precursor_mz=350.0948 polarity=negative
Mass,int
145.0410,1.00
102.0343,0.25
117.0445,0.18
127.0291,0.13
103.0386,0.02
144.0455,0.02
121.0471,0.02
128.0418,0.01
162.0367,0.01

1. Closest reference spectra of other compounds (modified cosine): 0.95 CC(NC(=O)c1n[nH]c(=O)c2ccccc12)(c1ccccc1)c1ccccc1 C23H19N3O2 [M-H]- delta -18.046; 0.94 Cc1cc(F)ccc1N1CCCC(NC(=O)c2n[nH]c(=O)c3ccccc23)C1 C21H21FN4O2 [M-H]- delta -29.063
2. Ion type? [M-H]-
3. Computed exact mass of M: 351.1019
4. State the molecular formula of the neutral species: C19H14FN3O3
5. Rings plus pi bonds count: 14
6. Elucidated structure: Cc1c(CNC(=O)c2n[nH]c(=O)c3ccccc23)oc2ccc(F)cc12
7. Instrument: Bruker timsTOF Pro 2
8. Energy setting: 60 eV
9. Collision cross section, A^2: 274.9
